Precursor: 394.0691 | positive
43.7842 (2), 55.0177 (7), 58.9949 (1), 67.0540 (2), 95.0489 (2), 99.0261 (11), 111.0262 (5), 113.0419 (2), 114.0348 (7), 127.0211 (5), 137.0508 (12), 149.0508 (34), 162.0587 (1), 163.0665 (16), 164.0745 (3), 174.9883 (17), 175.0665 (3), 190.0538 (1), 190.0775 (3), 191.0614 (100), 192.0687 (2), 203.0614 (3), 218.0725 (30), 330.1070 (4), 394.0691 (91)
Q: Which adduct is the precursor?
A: [M+H]+
Q: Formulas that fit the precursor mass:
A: C11H15F4N3O6S (+0.1 ppm), C17H16FN3O3S2 (+0.3 ppm), C20H12F5NS (+1.9 ppm), C11H17FN7O2PS2 (+2.9 ppm), C20H7F4N5 (-4.9 ppm); 95 CHNOPSFCl formulas within 5 ppm
Q: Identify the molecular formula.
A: C17H16FN3O3S2
Q: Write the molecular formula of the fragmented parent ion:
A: C17H17FN3O3S2+
Q: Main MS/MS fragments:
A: 218.0725 C11H9FN3O+; 191.0614 C10H8FN2O+; 149.0508 C8H6FN2+
Q: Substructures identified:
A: sulfonamide; pyridine; thiophene; pyrimidine; aryl fluoride
Q: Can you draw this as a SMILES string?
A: CCc1ccc(S(=O)(=O)N2CCc3nc4ccc(F)cn4c(=O)c3C2)s1
Q: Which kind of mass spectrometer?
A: Orbitrap ID-X
Q: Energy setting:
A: stepped or merged NCE 20/45/60
